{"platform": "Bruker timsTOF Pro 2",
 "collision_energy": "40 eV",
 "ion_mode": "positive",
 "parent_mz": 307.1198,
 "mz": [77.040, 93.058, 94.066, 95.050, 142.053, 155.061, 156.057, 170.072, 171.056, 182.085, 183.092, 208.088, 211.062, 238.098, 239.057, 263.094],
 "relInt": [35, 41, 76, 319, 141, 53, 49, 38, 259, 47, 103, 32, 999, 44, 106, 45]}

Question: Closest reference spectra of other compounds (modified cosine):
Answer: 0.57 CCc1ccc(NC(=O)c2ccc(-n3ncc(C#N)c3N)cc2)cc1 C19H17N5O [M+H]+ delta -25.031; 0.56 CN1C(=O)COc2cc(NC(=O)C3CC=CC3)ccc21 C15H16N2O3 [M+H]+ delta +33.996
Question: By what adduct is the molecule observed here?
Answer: [M+H-CH3OH]+
Question: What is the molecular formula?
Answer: C18H18N4O3
Question: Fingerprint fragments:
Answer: 77.040 = phenyl
Question: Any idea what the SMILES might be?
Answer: COC(C)(c1nc(-c2ccc(Oc3ncccn3)cc2)no1)C1CC1
Question: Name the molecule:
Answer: 2-{4-[5-(1-cyclopropyl-1-methoxyethyl)-1,2,4-oxadiazol-3-yl]phenoxy}pyrimidine
